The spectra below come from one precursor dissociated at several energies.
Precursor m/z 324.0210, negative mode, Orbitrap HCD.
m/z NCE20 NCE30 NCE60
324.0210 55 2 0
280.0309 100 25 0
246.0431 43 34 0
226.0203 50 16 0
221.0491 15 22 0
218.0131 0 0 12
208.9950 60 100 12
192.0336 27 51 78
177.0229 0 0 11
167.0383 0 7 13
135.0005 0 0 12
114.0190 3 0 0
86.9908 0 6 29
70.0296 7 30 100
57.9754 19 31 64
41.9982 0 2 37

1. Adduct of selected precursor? [M-H]-
2. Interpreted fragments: 280.0309 C12H11ClN3OS-, 246.0431 C12H9ClN3O-, 226.0203 C9H9ClN3S-, 218.0131 C10H5ClN3O-, 208.9950 C9H6ClN2S-, 192.0336 C9H7ClN3-, 177.0229 C9H6ClN2-, 167.0383 C8H8ClN2-
3. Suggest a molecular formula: C13H12ClN3O3S
4. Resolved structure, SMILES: CC(=NNC1=NC(=O)C(CC(=O)O)S1)c1ccc(Cl)cc1
